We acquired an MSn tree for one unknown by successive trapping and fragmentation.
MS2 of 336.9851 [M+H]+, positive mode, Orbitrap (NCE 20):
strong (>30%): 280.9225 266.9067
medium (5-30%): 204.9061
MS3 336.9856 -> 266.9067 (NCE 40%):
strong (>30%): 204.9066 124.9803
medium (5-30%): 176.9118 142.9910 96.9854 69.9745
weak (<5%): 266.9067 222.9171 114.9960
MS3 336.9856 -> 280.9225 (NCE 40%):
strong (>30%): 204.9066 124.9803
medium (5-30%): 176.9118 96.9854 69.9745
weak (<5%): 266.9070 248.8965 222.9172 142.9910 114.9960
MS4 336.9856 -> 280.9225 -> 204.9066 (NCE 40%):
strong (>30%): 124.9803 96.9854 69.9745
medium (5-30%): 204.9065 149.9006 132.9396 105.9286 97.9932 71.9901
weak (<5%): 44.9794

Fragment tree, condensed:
C10H14BrN2O4S+ -(C5H10)-> C5H4BrN2O4S+
C10H14BrN2O4S+ -(C4H8)-> C6H6BrN2O4S+ -(C2H4O3)-> C4H2BrN2OS+
Q: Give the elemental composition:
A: C10H13BrN2O4S
Q: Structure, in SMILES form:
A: N(C(=O)OC(C)(C)C)c1nc(C(=O)OC)c(Br)s1
